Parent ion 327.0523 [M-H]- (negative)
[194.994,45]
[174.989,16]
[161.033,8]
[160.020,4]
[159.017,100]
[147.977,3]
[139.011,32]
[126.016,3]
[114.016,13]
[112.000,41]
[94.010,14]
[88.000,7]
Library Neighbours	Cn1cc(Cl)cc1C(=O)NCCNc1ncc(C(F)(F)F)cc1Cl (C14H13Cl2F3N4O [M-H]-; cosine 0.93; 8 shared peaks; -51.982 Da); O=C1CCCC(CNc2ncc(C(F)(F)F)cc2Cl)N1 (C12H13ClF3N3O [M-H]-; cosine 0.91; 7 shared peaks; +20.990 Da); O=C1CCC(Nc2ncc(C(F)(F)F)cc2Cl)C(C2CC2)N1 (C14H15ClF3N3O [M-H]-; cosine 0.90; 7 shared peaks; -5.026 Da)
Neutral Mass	328.0590
Formula	C15H12ClF3N2O
Smiles	OC1Cc2ccccc2C1Nc1ncc(C(F)(F)F)cc1Cl
Instrument	Bruker timsTOF Pro 2
Collision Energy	60 eV
Ccs	168.1
